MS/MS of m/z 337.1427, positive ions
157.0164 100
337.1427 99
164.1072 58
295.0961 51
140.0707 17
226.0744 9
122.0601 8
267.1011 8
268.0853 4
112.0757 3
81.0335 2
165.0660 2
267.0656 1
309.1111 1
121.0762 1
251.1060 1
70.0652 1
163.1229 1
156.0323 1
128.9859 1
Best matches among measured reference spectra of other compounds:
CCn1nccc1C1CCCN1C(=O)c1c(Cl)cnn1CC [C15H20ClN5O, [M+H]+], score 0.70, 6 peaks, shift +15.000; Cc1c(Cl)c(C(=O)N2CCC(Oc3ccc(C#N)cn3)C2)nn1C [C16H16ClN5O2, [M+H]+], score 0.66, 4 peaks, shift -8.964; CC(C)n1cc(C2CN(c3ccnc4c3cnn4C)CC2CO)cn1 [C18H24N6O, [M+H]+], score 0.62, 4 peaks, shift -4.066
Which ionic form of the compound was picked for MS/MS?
[M+H]+
Formula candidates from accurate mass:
C16H21ClN4O2 (+0.4 ppm), C19H22F2OS (-1.5 ppm), C22H21FS (+1.9 ppm), C14H17FN6O3 (+2.4 ppm), C12H19F3N6S (+3.0 ppm); 34 CHNOPSFCl formulas within 5 ppm
Anyone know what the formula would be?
C16H21ClN4O2
Determine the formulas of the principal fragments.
295.0961 C13H16ClN4O2+, 164.1072 C10H14NO+, 157.0164 C6H6ClN2O+
Annotated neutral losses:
C3H6 (propene) to 295.0961
Molecule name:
5-[1-(4-CHLORO-1-ETHYL-1H-PYRAZOLE-5-CARBONYL)PYRROLIDIN-2-YL]-3-(PROPAN-2-YL)-1,2-OXAZOLE
What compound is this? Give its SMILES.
CCn1ncc(Cl)c1C(=O)N1CCCC1c1cc(C(C)C)no1
Which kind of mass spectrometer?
Orbitrap ID-X
CE:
20% (normalized)
